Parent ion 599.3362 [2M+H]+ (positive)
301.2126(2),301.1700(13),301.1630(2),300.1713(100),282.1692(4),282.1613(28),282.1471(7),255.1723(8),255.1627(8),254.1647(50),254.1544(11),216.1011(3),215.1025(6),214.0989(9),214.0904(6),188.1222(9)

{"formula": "C17H21N3O2", "fragments": "300.1713 C17H22N3O2+; 282.1613 C17H20N3O+; 254.1647 C16H20N3+", "smiles": "Cn1c(C2CC2)nc2cc(NC(=O)C3(O)CCCC3)ccc21", "instrument": "Bruker timsTOF Pro 2", "collision_energy": "60 eV"}
